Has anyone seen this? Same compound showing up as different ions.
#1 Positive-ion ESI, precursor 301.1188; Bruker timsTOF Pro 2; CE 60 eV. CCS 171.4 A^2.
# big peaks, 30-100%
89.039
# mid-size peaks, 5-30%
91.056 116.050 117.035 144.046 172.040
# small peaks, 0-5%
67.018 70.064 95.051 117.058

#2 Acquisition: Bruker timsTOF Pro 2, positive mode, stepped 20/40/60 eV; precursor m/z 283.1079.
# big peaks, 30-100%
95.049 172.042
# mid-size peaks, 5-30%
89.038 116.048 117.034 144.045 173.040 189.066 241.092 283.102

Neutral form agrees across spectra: 300.1115 from 301.1188 as [M+H]+; 300.1112 from 283.1079 as [M+H-H2O]+.
Question: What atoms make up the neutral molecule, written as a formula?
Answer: C16H16N2O4
Question: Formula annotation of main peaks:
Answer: from the [M+H]+ precursor, 172.040 C10H6NO2+; 144.046 C9H6NO+; 116.050 C8H6N+; 89.039 C7H5+; 67.018 C4H3O+
Question: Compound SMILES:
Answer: O=C(O)CC1(NC(=O)c2cccc(-c3cnco3)c2)CCC1
